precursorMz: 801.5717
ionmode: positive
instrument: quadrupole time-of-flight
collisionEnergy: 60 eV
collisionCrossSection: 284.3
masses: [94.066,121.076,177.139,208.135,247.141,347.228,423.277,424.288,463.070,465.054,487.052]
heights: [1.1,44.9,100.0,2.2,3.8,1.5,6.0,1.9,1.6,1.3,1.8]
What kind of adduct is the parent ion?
[2M+H]+
Write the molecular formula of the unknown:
C23H36N4O2
Which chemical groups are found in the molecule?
amide; pyrrolidine; pyrazole
Write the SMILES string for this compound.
CC(C)(C)n1ncc2c1CCCC2NC(=O)C1CCCN1C(=O)C1CCCCC1
